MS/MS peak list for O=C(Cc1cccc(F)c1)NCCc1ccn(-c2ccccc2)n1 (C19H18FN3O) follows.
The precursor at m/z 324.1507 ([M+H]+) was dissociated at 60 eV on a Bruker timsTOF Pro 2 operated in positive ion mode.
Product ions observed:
mz,intensity
77.0388,245
83.0294,166
91.0547,377
104.0499,125
109.0455,999
117.0578,183
117.0706,74
118.0658,150
119.0630,77
127.0549,102
130.0658,152
143.0726,119
144.0813,164
156.0687,63
171.0924,430
Ion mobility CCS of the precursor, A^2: 176.3
